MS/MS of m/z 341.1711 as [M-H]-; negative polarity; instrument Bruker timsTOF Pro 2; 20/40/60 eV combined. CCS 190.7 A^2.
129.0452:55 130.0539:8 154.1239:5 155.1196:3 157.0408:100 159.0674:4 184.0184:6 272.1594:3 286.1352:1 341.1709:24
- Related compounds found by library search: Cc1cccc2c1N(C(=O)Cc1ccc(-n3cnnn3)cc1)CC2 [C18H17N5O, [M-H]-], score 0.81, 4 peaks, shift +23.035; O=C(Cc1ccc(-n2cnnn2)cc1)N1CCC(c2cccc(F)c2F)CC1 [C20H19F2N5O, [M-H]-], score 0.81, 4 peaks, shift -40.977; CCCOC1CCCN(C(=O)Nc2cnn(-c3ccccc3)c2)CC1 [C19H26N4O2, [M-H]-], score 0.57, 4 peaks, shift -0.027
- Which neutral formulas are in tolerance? C17H24F6 (+0.5 ppm), C17H22N6O2 (-6.0 ppm), C17H24F2N2O3 (+8.4 ppm), C22H27ClO (+9.7 ppm); 45 CHNOPSFCl formulas within 10 ppm
- Formula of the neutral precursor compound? C17H22N6O2
- Can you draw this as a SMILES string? CC(=O)N1CCN(C(=O)Cc2ccc(-n3cnnn3)cc2)C(C)(C)C1
